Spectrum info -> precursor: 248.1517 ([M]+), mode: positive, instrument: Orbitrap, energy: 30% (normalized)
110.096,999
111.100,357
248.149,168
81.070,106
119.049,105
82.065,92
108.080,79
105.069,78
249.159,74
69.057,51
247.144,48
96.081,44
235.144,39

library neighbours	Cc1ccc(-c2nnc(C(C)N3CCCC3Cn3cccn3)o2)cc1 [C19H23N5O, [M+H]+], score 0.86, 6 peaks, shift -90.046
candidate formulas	C14H20N2O2 (-0.9 ppm), C9H21ClN6 (+2.5 ppm), C7H20N8S (-3.7 ppm)
formula	C14H20N2O2
fragments	119.049 C8H7O+; 110.096 C7H12N+; 81.070 C6H9+
rdbe	6
